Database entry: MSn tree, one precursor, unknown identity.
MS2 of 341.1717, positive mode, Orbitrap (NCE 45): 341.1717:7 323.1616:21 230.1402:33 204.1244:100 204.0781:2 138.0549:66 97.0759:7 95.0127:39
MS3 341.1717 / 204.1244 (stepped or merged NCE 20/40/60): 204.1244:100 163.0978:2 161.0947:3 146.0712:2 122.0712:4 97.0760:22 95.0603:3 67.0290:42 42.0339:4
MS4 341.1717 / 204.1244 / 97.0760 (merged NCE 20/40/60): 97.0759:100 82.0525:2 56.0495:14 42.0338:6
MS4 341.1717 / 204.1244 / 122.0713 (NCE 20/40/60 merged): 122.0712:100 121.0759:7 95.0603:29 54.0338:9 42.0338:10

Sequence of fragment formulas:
C17H21N6O2+, minus C7H7NO2 gives C10H14N5+, minus C5H5N3 gives C5H9N2+
C17H21N6O2+, minus C7H7NO2 gives C10H14N5+, minus C4H6N2 gives C6H8N3+
Q: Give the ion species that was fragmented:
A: [M+H]+
Q: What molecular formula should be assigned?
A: C17H20N6O2
Q: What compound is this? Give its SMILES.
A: Cc1cc(C)n(-c2cc(NCCNC(=O)c3ccco3)nc(C)n2)n1
